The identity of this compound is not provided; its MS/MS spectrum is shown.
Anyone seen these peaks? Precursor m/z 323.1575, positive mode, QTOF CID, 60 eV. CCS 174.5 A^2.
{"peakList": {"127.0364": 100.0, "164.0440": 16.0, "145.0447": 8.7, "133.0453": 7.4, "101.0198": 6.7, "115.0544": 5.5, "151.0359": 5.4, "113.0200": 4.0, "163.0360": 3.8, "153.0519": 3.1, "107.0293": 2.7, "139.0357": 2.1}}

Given [M+H]+, one obtains M = 323.1575 - 1.0073 = 322.1502 Da.
Mass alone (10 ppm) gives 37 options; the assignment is C17H20F2N2O2, error +2.9 ppm, RDBE 8.
What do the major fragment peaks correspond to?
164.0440 C10H6F2+, loss of C7H15N2O2
163.0360 C10H5F2+, loss of C7H16N2O2
151.0359 C9H5F2+, loss of C8H16N2O2
145.0447 C10H6F+, loss of C7H15FN2O2
133.0453 C9H6F+, loss of C8H15FN2O2
127.0364 C7H5F2+, loss of C10H16N2O2
113.0200 C6H3F2+, loss of C11H18N2O2
Fragments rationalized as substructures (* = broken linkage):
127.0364 *C(*)c1ccc(F)c(F)c1
113.0200 *c1ccc(F)c(F)c1
Output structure CCC(C#N)(CC)C(=O)NC1CCOC1c1ccc(F)c(F)c1, formula C17H20F2N2O2.
